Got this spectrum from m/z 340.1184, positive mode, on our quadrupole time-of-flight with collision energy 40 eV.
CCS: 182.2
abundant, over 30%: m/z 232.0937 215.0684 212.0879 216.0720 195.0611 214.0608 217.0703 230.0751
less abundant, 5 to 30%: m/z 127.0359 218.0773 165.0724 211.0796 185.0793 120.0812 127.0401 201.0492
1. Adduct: [M+H]+
2. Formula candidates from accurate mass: C17H19F2NO2S (+2.0 ppm), C14H17F4NO4 (+5.2 ppm), C20H18FNOS (+5.3 ppm), C17H16F3NO3 (+8.5 ppm); 71 CHNOPSFCl formulas within 10 ppm
3. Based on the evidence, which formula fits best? C17H19F2NO2S
4. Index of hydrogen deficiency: 8
5. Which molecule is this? N-[(3,4-difluorophenyl)methyl]-3-[(propane-2-sulfonyl)methyl]aniline
6. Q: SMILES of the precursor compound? CC(C)S(=O)(=O)Cc1cccc(NCc2ccc(F)c(F)c2)c1
